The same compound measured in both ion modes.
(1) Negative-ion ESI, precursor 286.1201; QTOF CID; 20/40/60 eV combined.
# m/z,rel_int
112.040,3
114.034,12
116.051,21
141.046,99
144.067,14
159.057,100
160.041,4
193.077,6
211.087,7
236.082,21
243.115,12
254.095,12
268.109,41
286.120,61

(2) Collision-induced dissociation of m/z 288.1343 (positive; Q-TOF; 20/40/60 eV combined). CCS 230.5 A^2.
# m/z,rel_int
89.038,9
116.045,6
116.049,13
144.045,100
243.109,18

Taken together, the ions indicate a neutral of 287.1274 from 286.1201 as [M-H]-; 287.1270 from 288.1343 as [M+H]+.
Question: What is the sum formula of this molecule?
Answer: C15H17N3O3
Question: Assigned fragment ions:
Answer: from the [M-H]- precursor, 268.109 C15H14N3O2-; 236.082 C14H10N3O-; 159.057 C9H7N2O-; 141.046 C9H5N2-; 116.051 C8H6N-
Question: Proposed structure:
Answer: COC1CC(C(N)=O)N(C(=O)c2cccc3cc[nH]c23)C1
